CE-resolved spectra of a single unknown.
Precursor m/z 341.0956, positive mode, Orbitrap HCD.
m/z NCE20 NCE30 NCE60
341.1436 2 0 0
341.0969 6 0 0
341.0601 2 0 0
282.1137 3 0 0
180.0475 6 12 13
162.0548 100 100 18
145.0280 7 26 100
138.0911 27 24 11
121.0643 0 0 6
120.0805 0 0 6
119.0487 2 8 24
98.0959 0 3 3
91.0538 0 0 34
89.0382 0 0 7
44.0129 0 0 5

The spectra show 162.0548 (C9H8NO2+) as the strongest signal at low energy, with 145.0280 (C9H5O2+) taking its place at high energy.
Question: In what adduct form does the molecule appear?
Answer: [M+H]+
Question: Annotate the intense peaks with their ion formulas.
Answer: 180.0475 C9H10NOS+, 162.0548 C9H8NO2+, 145.0280 C9H5O2+, 138.0911 C8H12NO+, 119.0487 C8H7O+, 91.0538 C7H7+
Question: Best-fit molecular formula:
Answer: C18H16N2O3S
Question: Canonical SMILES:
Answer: Cc1cc(O)c(NC(=S)NC(=O)c2cc3ccccc3o2)cc1C
